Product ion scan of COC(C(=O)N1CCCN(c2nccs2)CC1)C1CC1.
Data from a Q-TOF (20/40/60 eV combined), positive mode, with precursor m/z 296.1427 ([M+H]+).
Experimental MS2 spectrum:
[264.117  100 "C13H18N3OS+"; 296.143  23 "C14H22N3O2S+"; 184.091  22 "C8H14N3S+"; 210.070  17 "C9H12N3OS+"; 113.017  17 "C4H5N2S+"; 167.064  16 "C8H11N2S+"; 127.033  14 "C5H7N2S+"; 182.039  13 "C7H8N3OS+"; 141.048  12 "C6H9N2S+"; 139.033  12 "C6H7N2S+"; 111.002  9 "C4H3N2S+"; 168.061  7 "C7H10N3S+"; 85.066  6 "C5H9O+"; 182.075  6 "C8H12N3S+"; 81.034  4 "C5H5O+"; 100.022  4; 86.007  3 "C3H4NS+"; 138.092  3 "C8H12NO+"; 125.018  3 "C5H5N2S+"; 136.077  2 "C8H10NO+"]
